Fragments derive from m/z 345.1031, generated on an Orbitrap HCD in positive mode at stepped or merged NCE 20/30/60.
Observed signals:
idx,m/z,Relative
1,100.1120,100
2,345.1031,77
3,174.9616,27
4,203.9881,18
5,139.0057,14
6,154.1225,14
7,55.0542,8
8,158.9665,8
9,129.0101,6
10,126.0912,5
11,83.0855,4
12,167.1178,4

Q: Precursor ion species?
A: [M+H]+
Q: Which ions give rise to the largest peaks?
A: 203.9881 C7H7ClNO2S+, 174.9616 C6H4ClO2S+, 154.1225 C9H16NO+, 100.1120 C6H14N+, 55.0542 C4H7+
Q: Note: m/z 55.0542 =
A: C4H7+
Q: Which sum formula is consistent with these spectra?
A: C15H21ClN2O3S
Q: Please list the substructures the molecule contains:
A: amide; sulfonamide; benzene ring; piperidine; aryl chloride
Q: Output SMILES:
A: CC1CCN(C(=O)CCNS(=O)(=O)c2ccc(Cl)cc2)CC1
